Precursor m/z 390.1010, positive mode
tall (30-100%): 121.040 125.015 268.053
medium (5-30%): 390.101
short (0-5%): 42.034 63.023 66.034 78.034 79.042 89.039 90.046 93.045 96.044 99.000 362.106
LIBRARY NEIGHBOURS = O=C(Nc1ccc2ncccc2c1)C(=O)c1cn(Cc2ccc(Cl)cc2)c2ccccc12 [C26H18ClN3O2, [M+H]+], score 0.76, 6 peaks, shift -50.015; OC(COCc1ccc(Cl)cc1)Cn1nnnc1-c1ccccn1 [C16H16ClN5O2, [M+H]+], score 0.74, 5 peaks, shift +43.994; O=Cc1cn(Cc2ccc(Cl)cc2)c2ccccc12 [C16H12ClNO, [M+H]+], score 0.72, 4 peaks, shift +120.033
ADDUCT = [M+H]+
NEUTRAL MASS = 389.0931
FORMULA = C22H16ClN3O2
FRAGMENTS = 362.106 C21H17ClN3O+; 268.053 C16H11ClNO+; 125.015 C7H6Cl+; 121.040 C6H5N2O+; 89.039 C7H5+
DIAGNOSTIC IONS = 125.015 = chlorobenzyl
RDBE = 16
CLASS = Organoheterocyclic compounds > Indoles and derivatives > N-alkylindoles
SMILES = O=C(Nc1ccncc1)C(=O)c1cn(Cc2ccc(Cl)cc2)c2ccccc12
NAME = Indibulin
INSTRUMENT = Orbitrap ID-X, MSn scans merged into one pseudo-MS2
COLLISION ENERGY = NCE 20/30/40/60 merged
